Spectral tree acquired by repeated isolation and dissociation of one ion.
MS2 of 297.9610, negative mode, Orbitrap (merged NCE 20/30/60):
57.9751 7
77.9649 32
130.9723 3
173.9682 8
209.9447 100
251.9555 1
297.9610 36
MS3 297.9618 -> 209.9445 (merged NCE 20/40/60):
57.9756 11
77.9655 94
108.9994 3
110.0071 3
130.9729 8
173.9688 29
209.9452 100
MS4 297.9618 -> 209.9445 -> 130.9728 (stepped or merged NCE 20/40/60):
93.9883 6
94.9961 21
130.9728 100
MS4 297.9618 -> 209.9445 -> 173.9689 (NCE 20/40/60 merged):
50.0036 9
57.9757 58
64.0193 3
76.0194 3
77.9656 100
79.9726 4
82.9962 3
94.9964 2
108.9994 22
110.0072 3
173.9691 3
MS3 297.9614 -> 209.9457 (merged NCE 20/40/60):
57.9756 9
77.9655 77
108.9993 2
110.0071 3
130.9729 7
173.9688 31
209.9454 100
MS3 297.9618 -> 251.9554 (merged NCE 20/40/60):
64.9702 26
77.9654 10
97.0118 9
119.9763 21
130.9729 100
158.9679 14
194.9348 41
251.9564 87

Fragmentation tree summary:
C8H9ClNO5S2- -(C3H4O3)-> C5H5ClNO2S2- -(HNO2S)-> C5H4ClS-
C8H9ClNO5S2- -(C3H4O3)-> C5H5ClNO2S2- -(ClH)-> C5H4NO2S2-
C8H9ClNO5S2- -(CH2O2)-> C7H7ClNO3S2-
{"adduct": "[M-H]-", "formula": "C8H10ClNO5S2", "smiles": "c1(S(=O)(=O)NCC(O)C(=O)O)cc(C)c(Cl)s1"}
